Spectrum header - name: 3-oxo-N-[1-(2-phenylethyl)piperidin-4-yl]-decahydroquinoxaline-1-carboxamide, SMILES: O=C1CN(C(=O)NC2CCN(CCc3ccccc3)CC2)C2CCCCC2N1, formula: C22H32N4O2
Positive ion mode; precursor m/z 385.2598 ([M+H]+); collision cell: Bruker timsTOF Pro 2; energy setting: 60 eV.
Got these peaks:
30-100%: 105.0704. 5-30%: 77.0394 79.0550 81.0706 98.0972 103.0548 188.1439. 0-5%: 139.0873.
